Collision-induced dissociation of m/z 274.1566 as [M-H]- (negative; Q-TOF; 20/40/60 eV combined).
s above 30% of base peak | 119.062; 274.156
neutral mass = 275.1634
candidate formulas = C8H21N9S (-0.7 ppm), C15H21N3O2 (+1.8 ppm), C10H22ClN7 (+4.9 ppm), C10H21F4N3O (+6.5 ppm), C8H18FN9O (+7.4 ppm); 8 CHNOPSFCl formulas within 10 ppm
formula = C15H21N3O2
fragments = 119.062 C7H7N2-
groups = amide, pyrimidine
smiles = c1nc(C2CC2)ncc1C(=O)NC1CCOC(C)(C)C1
